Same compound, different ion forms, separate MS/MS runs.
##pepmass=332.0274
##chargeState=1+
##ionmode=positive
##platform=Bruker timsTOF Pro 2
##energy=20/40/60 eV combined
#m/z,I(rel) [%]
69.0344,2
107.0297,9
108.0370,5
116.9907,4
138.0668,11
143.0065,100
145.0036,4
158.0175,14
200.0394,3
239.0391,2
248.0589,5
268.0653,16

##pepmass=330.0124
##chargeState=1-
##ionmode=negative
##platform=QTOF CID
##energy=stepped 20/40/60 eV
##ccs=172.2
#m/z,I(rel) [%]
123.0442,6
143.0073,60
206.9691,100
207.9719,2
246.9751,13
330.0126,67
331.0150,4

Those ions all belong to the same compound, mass 331.0201 from 332.0274 as [M+H]+; 331.0197 from 330.0124 as [M-H]-.
Formula	C12H11ClFN3O3S
Fragments	from the [M+H]+ precursor, 143.0065 C7H5ClF+; 108.0370 C7H5F+; 107.0297 C7H4F+
Smiles	O=S(=O)(Cc1ccc(F)c(Cl)c1)Nc1noc(C2CC2)n1
Name	1-(3-chloro-4-fluorophenyl)-N-(5-cyclopropyl-1,2,4-oxadiazol-3-yl)methanesulfonamide
